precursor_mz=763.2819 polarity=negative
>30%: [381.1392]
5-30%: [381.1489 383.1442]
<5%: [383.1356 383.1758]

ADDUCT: [2M-H]-
NEUTRAL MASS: 382.1463
FORMULA: C20H22N4O2S
INSTRUMENT: Bruker timsTOF Pro 2
COLLISION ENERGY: 20 eV
